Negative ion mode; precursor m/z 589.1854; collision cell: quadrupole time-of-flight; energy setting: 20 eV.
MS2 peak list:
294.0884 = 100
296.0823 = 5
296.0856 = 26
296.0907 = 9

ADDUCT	[2M-H]-
FORMULA	C15H18ClNO3
PRECURSOR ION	C30H35Cl2N2O6-
